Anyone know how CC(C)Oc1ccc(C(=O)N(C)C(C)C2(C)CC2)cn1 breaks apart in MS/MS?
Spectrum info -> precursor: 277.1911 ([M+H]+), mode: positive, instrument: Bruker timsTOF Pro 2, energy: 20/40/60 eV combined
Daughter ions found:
masses = { 277.1918,235.1457,195.1136,153.0670,136.0414,135.0563,124.0403,122.0247,112.1131,94.0299,78.0350 };
heights = { 72,1000,26,455,38,45,22,111,20,23,52 };
annotation = ["C16H25N2O2+","C13H19N2O2+","C10H15N2O2+","C7H9N2O2+","C7H6NO2+","C7H7N2O+","C6H6NO2+","C6H4NO2+","C7H14N+","C5H4NO+","C5H4N+"]
